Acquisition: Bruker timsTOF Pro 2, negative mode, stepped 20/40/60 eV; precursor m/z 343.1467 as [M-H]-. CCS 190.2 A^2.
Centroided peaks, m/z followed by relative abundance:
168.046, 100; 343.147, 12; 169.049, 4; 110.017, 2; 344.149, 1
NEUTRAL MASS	344.1536
FORMULA	C19H21FN2O3
RDBE	10
SMILES	CC(C)C(=O)Nc1ccc(CNC(=O)c2ccc(F)c(OC)c2)cc1
